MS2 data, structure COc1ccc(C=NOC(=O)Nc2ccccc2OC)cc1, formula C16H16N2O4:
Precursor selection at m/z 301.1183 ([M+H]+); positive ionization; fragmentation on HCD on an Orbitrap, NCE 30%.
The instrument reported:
77.039, 2 (C6H5+); 79.054, 3 (C6H7+); 92.026, 4 (C6H4O+); 92.050, 3 (C6H6N+); 95.049, 14 (C6H7O+); 105.045, 3; 107.050, 2 (C7H7O+); 109.053, 45 (C6H7NO+); 124.076, 100 (C7H10NO+); 125.060, 17; 134.061, 85 (C8H8NO+); 135.056, 14 (C7H7N2O+)
